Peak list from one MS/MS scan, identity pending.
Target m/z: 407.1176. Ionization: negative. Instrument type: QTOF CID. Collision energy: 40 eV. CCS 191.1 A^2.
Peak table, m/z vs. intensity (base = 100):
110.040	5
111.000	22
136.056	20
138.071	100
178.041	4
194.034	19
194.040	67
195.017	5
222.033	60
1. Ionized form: [M+HCOO]-
2. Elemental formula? C19H20ClFN2O2
3. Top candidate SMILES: CCN(C(=O)CCCNC(=O)c1ccc(Cl)cc1)c1ccc(F)cc1
